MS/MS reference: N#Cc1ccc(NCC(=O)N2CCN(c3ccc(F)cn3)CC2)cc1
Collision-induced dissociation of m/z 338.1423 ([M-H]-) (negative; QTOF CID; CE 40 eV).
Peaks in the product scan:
m/z (Th),norm. int.,Annotation
102.0358,100,
111.0367,42,C5H4FN2-
117.0458,75,C7H5N2-
131.0607,9,C8H7N2-
157.0406,28,C9H5N2O-
157.0769,15,C10H9N2-
180.0947,14,C9H11FN3-
255.1049,21,C14H12FN4-
